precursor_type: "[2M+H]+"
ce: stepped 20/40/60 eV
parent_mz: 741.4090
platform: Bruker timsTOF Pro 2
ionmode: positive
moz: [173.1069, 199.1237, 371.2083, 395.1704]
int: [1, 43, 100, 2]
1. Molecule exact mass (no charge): 370.2005
2. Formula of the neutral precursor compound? C20H26N4O3
3. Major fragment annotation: 371.2083 C20H27N4O3+, 199.1237 C13H15N2+
4. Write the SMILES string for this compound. CC(=O)N1CC(O)CC1C(=O)NC(C)c1ccc(-n2nc(C)cc2C)cc1
